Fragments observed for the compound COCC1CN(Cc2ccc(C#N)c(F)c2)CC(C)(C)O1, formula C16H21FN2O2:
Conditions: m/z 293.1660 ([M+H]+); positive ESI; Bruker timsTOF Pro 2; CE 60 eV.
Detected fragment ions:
**BIG PEAKS [> 30 %]** 107.0298; 134.0404
**MID-SIZE PEAKS [5–30 %]** 84.0815
**SMALL PEAKS [≤ 5 %]** 81.0140; 83.0297; 114.0346
Collision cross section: 175.0
